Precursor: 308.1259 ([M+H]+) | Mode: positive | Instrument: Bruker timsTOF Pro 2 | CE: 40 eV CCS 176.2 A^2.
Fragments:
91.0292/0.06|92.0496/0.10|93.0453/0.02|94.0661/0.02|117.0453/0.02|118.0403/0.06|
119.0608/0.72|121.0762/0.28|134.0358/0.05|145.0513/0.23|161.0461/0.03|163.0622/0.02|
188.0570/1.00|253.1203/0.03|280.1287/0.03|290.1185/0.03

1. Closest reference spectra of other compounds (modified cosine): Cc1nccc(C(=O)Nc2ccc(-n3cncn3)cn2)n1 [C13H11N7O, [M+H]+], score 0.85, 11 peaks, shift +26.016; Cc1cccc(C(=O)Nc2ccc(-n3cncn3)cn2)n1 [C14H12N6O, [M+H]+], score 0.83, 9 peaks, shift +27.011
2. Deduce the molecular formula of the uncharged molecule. C15H13N7O
3. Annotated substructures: amide, pyridine, pyrimidine
4. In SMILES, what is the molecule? O=C(Nc1ccc(-n2cncn2)cn1)c1ccnc(C2CC2)n1
5. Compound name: 2-cyclopropyl-N-[5-(1H-1,2,4-triazol-1-yl)pyridin-2-yl]pyrimidine-4-carboxamide
